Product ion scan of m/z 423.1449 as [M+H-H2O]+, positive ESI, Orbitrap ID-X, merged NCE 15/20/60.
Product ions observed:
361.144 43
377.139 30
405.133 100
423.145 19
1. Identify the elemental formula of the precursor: C24H23O7+
2. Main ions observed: 405.133 C24H21O6+, 377.139 C23H21O5+, 361.144 C23H21O4+
3. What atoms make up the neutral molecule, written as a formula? C24H24O8
4. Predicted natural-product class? Polyketides; Aromatic polyketides
5. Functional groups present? carboxylic acid, lactone, phenol, alcohol, methoxy, benzene ring
6. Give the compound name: Auranticin A
7. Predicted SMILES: CC=C(C)c1cc(OC)c(C)c2c1Oc1c(CO)c(O)cc(C(C)=CC(=O)O)c1C(=O)O2
